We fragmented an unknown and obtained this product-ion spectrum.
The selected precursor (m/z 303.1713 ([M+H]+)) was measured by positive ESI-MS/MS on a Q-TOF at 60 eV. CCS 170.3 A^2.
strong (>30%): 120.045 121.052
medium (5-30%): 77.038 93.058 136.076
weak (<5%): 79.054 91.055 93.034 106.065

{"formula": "C17H22N2O3", "smiles": "COc1ccccc1N1CC(C(=O)N(C)C2CC2)CCC1=O", "name": "N-cyclopropyl-1-(2-methoxyphenyl)-N-methyl-6-oxopiperidine-3-carboxamide"}
